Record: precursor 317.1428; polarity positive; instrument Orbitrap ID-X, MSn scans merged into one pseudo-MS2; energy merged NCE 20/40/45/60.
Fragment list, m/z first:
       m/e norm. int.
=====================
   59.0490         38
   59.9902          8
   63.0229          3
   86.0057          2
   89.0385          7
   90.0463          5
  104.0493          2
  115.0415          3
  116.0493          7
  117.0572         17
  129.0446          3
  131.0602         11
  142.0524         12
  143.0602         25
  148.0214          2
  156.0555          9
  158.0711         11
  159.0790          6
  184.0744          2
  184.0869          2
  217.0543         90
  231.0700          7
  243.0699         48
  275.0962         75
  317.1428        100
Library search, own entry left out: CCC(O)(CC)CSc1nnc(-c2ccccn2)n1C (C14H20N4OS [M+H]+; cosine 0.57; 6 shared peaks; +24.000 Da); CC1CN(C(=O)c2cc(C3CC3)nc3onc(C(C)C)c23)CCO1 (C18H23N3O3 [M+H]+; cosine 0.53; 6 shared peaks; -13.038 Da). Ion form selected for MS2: [M+H]+. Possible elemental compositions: C16H20N4OS (-0.8 ppm), C8H22ClFN8S (-1.7 ppm), C17H26Cl2O (-1.7 ppm), C13H18F2N4O3 (+2.6 ppm), C11H23F2N2O4P (-2.6 ppm); 22 CHNOPSFCl formulas within 5 ppm. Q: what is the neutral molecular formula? C16H20N4OS. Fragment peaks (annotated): 275.0962 C13H15N4OS+; 243.0699 C12H11N4S+; 231.0700 C11H11N4S+; 217.0543 C10H9N4S+; 117.0572 C8H7N+; 116.0493 C8H6N+; 59.0490 C3H7O+. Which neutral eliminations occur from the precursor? C3H6 (propene) to 275.0962. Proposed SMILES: COCCn1c(SC(C)C)nnc1-c1c[nH]c2ccccc12.
